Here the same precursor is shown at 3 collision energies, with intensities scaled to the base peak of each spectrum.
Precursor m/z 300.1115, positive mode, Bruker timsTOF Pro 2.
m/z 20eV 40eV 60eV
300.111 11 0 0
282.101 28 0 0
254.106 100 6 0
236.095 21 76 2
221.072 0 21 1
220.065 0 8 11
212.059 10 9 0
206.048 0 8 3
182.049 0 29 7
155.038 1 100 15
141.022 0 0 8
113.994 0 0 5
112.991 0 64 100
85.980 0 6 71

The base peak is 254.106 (C12H17ClN3O+) when the collision energy is low and 112.991 (C4H2ClN2+) when it is high.
{"adduct": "[M+H]+", "fragments": "282.101 C13H17ClN3O2+, 254.106 C12H17ClN3O+, 236.095 C12H15ClN3+, 220.065 C11H11ClN3+, 212.059 C9H11ClN3O+, 182.049 C8H9ClN3+, 155.038 C7H8ClN2+, 112.991 C4H2ClN2+", "formula": "C13H18ClN3O3", "smiles": "CC(C)c1ncc(Cl)c(C(=O)NCC(C)(C)C(=O)O)n1", "name": "3-{[5-chloro-2-(propan-2-yl)pyrimidin-4-yl]formamido}-2,2-dimethylpropanoic acid"}
